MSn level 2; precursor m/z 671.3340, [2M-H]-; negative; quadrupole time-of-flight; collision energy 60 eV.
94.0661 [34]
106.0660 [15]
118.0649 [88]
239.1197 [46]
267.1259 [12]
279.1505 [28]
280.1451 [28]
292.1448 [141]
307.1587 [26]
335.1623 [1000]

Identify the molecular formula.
C18H20N6O
Assign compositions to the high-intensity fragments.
335.1623 C18H19N6O-, 239.1197 C15H15N2O-, 118.0649 C8H8N-, 94.0661 C6H8N-
RDBE:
12
Structure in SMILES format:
Cc1cc(C(=O)Nc2ccc(Cc3nnn[nH]3)cc2)c(C)n1C1CC1
